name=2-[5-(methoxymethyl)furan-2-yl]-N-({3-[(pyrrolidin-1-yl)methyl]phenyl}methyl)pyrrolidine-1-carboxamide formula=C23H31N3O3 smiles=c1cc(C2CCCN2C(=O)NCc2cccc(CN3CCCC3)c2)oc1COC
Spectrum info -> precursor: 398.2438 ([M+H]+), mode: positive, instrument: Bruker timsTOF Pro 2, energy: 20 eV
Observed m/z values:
398.245=1000,
366.219=503,
297.161=20,
286.192=135,
217.135=106,
150.092=386
Collision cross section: 186.0
